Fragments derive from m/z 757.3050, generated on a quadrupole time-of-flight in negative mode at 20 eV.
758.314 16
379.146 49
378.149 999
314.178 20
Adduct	[2M-H]-
Neutral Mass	379.1566
Formula	C18H25N3O4S
